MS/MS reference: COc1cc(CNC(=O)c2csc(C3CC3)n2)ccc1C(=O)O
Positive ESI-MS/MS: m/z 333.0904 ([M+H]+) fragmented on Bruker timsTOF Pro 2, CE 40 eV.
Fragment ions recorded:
intense, above 30% of base peak: 137.0608 [C8H9O2+],165.0556 [C9H9O3+]. moderate, 5-30%: 91.0551 [C7H7+],119.0501 [C8H7O+],122.0374 [C7H6O2+],124.0226 [C6H6NS+],152.0174 [C7H6NOS+]. faint, below 5%: 107.0500 [C7H7O+].
CCS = 188.8
